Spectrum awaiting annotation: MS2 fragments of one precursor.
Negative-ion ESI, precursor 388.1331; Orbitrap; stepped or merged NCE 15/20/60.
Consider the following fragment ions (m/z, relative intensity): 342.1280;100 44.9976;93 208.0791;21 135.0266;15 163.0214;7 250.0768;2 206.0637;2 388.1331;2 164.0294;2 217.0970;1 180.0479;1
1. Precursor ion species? [M+HCOO]-
2. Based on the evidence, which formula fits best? C18H21N3O2S
3. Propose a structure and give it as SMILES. CN(C)C(=O)c1cc2c(s1)CCC(C(=O)NCc1ccncc1)C2
4. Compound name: N2,N2-DIMETHYL-N5-[(PYRIDIN-4-YL)METHYL]-4,5,6,7-TETRAHYDRO-1-BENZOTHIOPHENE-2,5-DICARBOXAMIDE
